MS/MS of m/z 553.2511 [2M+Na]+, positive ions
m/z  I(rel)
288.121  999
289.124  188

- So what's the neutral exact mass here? 265.1314
- Anyone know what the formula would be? C14H19NO4
- Which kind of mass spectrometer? Bruker timsTOF Pro 2
- Which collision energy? stepped 20/40/60 eV
- CCS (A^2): 225.2
